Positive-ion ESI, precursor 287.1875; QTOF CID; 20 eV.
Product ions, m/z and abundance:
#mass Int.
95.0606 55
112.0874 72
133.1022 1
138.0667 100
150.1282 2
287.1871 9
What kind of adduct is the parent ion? [M+H]+
Composition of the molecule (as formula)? C16H22N4O
Write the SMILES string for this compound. Cc1cc(C)cc(CCNC(=O)NCc2nccn2C)c1
